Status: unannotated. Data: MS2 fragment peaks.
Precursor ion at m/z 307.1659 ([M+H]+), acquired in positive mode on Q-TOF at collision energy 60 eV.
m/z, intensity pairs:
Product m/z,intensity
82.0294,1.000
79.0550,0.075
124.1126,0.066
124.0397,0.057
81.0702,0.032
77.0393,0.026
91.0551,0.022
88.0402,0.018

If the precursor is [M+H]+, then M = 307.1659 - 1.0073 = 306.1586 Da.
Even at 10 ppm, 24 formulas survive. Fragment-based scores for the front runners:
C9H22N8O2S -0.1 ppm, 100%
C16H22N2O4 +2.2 ppm, 100%
C10H23N6O3P +5.5 ppm, 100%
C9H19FN8O3 +7.2 ppm, 100%
Coverage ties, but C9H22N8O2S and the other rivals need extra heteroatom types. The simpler C16H22N2O4 is right (+2.2 ppm; RDBE 7).
Top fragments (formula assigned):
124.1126 C8H14N+, loss of C8H9NO4
124.0397 C6H6NO2+, loss of C10H17NO2
82.0294 C4H4NO+, loss of C12H19NO3
81.0702 C6H9+, loss of C10H14N2O4
79.0550 C6H7+, loss of C10H16N2O4
Annotation: COC(=O)C1CC2CCCCC2N1C(=O)c1c(C)noc1C, C16H22N2O4
